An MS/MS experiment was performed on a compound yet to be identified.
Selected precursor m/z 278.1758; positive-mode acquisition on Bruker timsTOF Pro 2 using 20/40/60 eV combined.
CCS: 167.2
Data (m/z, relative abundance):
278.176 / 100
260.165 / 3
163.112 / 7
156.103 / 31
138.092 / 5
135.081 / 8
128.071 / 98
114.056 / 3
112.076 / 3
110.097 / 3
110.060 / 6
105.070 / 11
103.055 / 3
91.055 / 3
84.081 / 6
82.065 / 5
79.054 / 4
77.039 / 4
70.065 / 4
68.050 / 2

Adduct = [M+H]+
Precursor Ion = C16H24NO3+
Diagnostic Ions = 77.039 = phenyl; 70.065 = pyrrolinium (proline/pyrrolidine immonium)
Formula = C16H23NO3
Groups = carboxylic acid; tertiary amine; benzene ring; pyrrolidine
Smiles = C1C(C(=O)O)CCN1CCCOc1cc(C)ccc1C
